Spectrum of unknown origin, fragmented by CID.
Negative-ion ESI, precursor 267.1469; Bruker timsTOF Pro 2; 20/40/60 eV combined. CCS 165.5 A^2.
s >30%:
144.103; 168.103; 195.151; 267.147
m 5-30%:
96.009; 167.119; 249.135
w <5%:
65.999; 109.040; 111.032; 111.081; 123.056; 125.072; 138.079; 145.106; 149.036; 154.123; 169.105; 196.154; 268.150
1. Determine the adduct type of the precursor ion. [M-H]-
2. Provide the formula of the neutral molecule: C12H20N4O3
3. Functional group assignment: carboxylic acid, amide
4. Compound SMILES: CCn1cc(C(=O)N(C)C(CC(C)C)C(=O)O)nn1
